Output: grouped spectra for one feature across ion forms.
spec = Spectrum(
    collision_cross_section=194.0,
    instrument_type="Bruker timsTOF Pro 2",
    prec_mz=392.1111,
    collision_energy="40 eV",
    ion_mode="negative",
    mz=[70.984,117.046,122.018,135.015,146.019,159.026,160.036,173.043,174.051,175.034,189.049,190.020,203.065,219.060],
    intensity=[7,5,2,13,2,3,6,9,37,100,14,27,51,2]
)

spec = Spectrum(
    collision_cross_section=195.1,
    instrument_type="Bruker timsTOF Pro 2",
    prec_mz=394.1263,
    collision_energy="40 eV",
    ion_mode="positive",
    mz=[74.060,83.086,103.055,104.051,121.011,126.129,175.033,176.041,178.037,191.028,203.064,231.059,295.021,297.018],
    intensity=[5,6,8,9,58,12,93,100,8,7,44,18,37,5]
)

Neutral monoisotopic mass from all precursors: 393.1184 from 392.1111 as [M-H]-, 393.1190 from 394.1263 as [M+H]+.
1. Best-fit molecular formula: C18H23N3O3S2
2. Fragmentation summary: from the [M-H]- precursor, 175.034 C9H7N2S-
3. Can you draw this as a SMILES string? CC(C(=O)NC1CCCCC1)S(=O)(=O)Cc1nnc(-c2ccccc2)s1
